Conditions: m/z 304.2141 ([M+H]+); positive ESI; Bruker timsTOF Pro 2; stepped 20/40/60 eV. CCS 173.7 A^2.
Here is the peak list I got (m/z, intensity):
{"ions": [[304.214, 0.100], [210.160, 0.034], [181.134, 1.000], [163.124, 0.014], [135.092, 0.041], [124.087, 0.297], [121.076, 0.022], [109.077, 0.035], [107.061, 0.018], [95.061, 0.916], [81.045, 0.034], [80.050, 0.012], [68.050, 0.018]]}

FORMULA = C16H25N5O
SMILES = CCn1nccc1C1OCCCC1CNCc1n[nH]cc1C
